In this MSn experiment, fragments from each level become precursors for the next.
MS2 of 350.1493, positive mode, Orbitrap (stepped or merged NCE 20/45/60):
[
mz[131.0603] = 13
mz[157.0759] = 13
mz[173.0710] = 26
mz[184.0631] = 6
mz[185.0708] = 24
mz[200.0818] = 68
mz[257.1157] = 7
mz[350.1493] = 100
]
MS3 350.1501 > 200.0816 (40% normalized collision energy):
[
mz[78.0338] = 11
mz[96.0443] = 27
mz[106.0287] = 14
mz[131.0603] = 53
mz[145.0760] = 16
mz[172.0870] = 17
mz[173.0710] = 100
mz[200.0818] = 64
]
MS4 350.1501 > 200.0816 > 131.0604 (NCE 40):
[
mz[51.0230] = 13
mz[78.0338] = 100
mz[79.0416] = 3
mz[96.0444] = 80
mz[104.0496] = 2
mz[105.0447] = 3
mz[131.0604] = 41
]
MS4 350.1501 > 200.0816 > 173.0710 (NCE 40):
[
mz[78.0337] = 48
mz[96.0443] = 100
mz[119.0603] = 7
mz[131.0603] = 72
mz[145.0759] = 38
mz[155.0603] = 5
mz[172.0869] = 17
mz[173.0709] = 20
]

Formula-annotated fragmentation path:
C20H20N3O3+ -(C9H10O2)-> C11H10N3O+ -(C3H3NO)-> C8H7N2+
C20H20N3O3+ -(C9H10O2)-> C11H10N3O+ -(CHN)-> C10H9N2O+
{"adduct": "[M+H]+", "formula": "C20H19N3O3", "smiles": "CC(Oc1ccccc1)C(=O)N1CCc2nc3ccccn3c(=O)c2C1"}
